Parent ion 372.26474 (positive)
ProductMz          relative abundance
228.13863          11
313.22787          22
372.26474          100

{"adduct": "[M+H]+", "formula": "C22H33N3O2", "smiles": "CC(=O)NC(CC(=O)N1CCCC1CN1CCCCC1)c1ccc(C)cc1", "instrument": "Orbitrap ID-X", "collision_energy": "NCE 20"}
